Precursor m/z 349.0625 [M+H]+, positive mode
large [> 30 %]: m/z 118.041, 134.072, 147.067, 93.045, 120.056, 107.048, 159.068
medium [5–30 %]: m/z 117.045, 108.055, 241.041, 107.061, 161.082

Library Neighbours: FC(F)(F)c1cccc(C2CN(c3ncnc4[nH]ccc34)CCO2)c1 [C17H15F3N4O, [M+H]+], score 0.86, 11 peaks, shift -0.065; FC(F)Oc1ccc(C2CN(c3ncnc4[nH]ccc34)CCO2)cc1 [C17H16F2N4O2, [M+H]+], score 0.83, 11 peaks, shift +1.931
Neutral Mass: 348.0545
Formula: C16H14Cl2N4O
Smiles: Clc1ccc(C2CN(c3ncnc4[nH]ccc34)CCO2)cc1Cl
Instrument: Bruker timsTOF Pro 2
Collision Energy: 60 eV
Ccs: 181.3
